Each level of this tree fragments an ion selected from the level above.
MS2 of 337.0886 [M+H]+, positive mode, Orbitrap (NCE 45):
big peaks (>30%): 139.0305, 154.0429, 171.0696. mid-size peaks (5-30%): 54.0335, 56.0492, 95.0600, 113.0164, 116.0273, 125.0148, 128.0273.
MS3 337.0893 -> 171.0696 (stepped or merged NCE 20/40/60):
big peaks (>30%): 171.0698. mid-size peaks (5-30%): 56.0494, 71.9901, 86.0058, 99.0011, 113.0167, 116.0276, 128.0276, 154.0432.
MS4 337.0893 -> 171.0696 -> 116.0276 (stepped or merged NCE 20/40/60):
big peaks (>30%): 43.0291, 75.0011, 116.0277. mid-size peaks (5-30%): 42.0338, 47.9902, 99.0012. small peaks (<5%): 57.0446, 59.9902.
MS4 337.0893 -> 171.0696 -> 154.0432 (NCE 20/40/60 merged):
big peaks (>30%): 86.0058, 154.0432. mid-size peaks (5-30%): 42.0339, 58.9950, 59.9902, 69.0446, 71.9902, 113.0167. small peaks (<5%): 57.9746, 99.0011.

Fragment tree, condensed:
C15H18ClN4OS+ -(C9H7ClO)-> C6H11N4S+ -(C3H5N)-> C3H6N3S+
C15H18ClN4OS+ -(C9H7ClO)-> C6H11N4S+ -(H3N)-> C6H8N3S+
{"formula": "C15H17ClN4OS", "smiles": "Cc1nnc(N2CC(NC(=O)CCc3cccc(Cl)c3)C2)s1"}
